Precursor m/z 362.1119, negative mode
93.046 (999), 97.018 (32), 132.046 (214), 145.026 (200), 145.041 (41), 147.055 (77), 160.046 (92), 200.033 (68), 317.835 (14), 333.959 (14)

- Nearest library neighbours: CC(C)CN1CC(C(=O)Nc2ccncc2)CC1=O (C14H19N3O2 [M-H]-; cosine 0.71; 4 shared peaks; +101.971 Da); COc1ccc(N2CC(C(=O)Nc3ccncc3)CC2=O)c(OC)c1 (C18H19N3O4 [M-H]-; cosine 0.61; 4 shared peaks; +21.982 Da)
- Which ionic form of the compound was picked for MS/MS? [M-H]-
- Mass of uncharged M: 363.1195
- Candidate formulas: C18H16F3N3O2 (-0.8 ppm), C8H17F4N9OS (-5.8 ppm), C12H27ClNO7P (-6.0 ppm), C13H17N9O2S (-9.4 ppm); 93 CHNOPSFCl formulas within 10 ppm
- Which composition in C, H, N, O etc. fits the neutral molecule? C18H16F3N3O2
- If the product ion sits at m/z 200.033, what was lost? C9H10N2O
- Sum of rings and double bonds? 11
- Structure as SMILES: O=C(Nc1ccccn1)C1CC(=O)N(Cc2cccc(C(F)(F)F)c2)C1
- MS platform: Bruker timsTOF Pro 2
- Which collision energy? 60 eV
- Collision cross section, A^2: 196.7
